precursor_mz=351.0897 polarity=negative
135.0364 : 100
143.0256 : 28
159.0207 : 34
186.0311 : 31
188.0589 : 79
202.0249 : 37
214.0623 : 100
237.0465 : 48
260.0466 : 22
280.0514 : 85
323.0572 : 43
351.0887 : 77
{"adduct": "[M-H]-", "formula": "C18H13FN4O3", "precursor_ion": "C18H12FN4O3-", "fragments": "323.0572 C16H8FN4O3-; 188.0589 C10H8N2O2-; 135.0364 C7H4FN2-", "neutral_losses": "C2H4 (ethylene) to 323.0572", "groups": "benzene ring; pyrimidine; aryl fluoride", "smiles": "CCn1c(=O)[nH]c2cc(-c3nc(-c4ccccc4F)no3)ccc2c1=O", "instrument": "Bruker timsTOF Pro 2", "collision_energy": "40 eV", "ccs": "184.9"}
